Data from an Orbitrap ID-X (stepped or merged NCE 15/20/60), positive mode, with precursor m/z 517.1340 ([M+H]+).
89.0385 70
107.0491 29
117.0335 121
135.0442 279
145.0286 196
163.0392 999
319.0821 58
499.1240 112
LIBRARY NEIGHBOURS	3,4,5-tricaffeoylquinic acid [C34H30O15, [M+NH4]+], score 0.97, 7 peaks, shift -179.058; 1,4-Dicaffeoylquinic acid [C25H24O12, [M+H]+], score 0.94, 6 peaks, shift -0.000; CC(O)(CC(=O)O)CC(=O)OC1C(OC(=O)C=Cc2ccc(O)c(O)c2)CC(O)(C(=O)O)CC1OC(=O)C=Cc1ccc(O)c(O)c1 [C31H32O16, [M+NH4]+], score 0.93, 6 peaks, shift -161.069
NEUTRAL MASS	516.1268
FORMULA	C25H24O12
FRAGMENTS	499.1240 C25H23O11+; 163.0392 C9H7O3+; 145.0286 C9H5O2+; 135.0442 C8H7O2+; 117.0335 C8H5O+
NEUTRAL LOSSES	H2O (water) to 499.1240
RDBE	14
CLASS	Organic oxygen compounds > Organooxygen compounds > Alcohols and polyols
NP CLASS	Shikimates and Phenylpropanoids > Phenylpropanoids (C6-C3) > Cinnamic acids and derivatives
SMILES	O=C(C=Cc1ccc(O)c(O)c1)OC1CC(O)(C(=O)O)CC(OC(=O)C=Cc2ccc(O)c(O)c2)C1O
NAME	Dicaffeoylquinic acid
MAIN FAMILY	Asteraceae
